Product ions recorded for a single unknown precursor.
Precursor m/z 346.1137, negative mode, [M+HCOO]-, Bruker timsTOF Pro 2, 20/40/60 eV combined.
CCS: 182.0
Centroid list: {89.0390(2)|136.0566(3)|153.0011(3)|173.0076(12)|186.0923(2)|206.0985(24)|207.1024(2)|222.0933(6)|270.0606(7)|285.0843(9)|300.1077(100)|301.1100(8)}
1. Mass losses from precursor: CH2O2 (formic acid from the adduct) to 300.1077
2. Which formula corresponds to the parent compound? C14H20FNO3S
3. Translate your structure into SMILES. CCCCC(=O)NC(C)c1ccc(S(C)(=O)=O)c(F)c1
